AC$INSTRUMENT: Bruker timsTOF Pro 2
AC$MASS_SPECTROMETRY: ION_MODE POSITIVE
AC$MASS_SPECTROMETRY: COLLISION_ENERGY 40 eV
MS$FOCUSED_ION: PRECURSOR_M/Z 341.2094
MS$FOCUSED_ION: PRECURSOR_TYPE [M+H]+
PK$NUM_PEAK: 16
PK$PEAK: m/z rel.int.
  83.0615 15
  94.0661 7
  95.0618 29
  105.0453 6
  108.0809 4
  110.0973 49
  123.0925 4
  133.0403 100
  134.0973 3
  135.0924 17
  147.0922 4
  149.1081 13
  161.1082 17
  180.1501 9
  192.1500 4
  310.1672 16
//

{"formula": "C18H24N6O", "smiles": "CN1CCCC(CNC(=O)c2cc(C#N)cn2C)C1c1cncn1C"}
